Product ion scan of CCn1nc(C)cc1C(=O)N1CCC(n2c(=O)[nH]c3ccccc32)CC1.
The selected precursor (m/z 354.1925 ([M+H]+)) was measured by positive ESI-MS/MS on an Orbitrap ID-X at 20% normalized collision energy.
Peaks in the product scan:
**ABUNDANT** 137.071 [C7H9N2O+] 244.108 [C13H14N3O2+] 354.192 [C19H24N5O2+]
**LESS ABUNDANT** 140.107 205.097
**LOW ABUNDANCE** 135.055 [C7H7N2O+] 150.091 200.118 [C12H14N3+] 220.144 [C12H18N3O+]
